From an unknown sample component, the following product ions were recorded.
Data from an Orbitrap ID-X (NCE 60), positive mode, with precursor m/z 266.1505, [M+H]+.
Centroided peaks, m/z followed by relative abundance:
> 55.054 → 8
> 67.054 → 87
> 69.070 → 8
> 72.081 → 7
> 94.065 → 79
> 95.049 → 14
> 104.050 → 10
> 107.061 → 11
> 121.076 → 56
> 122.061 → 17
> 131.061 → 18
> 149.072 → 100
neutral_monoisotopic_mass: 265.1426
Looking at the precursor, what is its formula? C13H20N3O3+
Formula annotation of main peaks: 149.072 C8H9N2O+, 131.061 C8H7N2+, 121.076 C7H9N2+, 107.061 C6H7N2+, 104.050 C7H6N+, 94.065 C6H8N+, 67.054 C5H7+, 55.054 C4H7+
Looking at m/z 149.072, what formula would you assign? C8H9N2O+
Loss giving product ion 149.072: C5H11NO2
Formula: C13H19N3O3
Rings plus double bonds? 6
What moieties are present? carboxylic acid, amide, pyrimidine
Propose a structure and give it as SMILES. CC(C)c1ncncc1C(=O)NCC(C)(C)C(=O)O
